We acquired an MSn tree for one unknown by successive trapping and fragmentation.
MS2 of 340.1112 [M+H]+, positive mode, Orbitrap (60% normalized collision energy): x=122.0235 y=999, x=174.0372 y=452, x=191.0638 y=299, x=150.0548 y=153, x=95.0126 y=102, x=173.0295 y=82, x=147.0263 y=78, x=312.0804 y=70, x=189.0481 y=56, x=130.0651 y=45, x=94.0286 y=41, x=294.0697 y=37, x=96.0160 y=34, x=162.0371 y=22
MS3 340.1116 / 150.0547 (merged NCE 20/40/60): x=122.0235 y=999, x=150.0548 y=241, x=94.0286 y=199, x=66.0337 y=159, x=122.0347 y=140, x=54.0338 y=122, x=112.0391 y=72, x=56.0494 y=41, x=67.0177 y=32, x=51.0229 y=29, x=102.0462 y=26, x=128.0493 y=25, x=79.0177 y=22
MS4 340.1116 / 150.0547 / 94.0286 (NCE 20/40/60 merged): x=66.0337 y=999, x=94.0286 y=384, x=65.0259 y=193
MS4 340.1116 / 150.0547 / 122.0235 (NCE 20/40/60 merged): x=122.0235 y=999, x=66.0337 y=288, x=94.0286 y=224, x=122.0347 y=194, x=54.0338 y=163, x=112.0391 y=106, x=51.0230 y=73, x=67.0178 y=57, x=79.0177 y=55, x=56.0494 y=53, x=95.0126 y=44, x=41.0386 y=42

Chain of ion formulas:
C18H18N3O2S+, minus C10H10N2S gives C8H8NO2+, minus C3H4O gives C5H4NO+
C18H18N3O2S+, minus C10H10N2S gives C8H8NO2+, minus C2H4 gives C6H4NO2+
1. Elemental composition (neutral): C18H17N3O2S
2. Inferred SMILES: CCOc1ccc(C(=O)NCc2cncc(-c3cccs3)c2)cn1
